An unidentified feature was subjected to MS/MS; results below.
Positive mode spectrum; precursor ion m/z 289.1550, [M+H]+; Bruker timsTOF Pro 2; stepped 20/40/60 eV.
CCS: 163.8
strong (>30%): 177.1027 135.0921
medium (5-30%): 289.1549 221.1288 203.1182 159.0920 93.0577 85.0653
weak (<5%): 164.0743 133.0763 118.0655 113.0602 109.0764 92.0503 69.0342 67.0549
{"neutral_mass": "288.1474", "precursor_ion": "C16H21N2O3+", "fragments": "203.1182 C12H15N2O+; 177.1027 C10H13N2O+; 159.0920 C10H11N2+; 135.0921 C8H11N2+; 85.0653 C5H9O+", "formula": "C16H20N2O3", "rdbe": "8", "groups": "amide, lactam, benzene ring", "smiles": "CC1CC(=O)Nc2ccccc2N1C(=O)C1CCCOC1"}
